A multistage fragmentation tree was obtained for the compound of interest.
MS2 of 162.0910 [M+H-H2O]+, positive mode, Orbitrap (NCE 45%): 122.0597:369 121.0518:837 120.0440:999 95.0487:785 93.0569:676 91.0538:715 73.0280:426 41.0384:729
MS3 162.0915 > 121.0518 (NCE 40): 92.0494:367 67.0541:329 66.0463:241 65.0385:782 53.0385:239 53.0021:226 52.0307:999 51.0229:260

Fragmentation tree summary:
C10H12NO+ -(C3H5)-> C7H7NO+
formula	C10H13NO2
smiles	Cc1cc(C(=O)O)c(C)n1C1CC1
